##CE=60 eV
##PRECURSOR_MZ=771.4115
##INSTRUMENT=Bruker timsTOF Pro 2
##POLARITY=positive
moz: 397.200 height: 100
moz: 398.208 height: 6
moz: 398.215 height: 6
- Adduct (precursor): [2M+Na]+
- Formula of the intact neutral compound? C23H26N4O
- Any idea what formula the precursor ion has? C46H52N8NaO2+
